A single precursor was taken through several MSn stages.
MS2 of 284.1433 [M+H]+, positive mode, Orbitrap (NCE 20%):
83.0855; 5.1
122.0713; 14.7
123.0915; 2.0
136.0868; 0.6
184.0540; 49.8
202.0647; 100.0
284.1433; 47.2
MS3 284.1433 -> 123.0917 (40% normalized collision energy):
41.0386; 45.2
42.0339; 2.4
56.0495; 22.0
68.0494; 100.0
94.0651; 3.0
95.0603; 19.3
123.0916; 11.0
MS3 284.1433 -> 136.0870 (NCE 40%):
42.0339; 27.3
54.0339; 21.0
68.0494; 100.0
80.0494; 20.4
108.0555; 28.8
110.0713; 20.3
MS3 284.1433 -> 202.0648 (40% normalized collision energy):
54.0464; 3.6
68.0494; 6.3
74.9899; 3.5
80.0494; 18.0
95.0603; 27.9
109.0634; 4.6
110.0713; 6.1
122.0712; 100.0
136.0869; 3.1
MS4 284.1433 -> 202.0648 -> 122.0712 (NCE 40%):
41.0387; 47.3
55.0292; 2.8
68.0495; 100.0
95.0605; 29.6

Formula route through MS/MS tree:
C13H22N3O2S+ -(C6H12O2S)-> C7H10N3+
C13H22N3O2S+ -(C6H10)-> C7H12N3O2S+ -(CH4O2S)-> C6H8N3+
- Proposed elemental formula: C13H21N3O2S
- Structure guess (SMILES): O=S(=O)(CCn1cc(C2CC2)nn1)C1CCCCC1
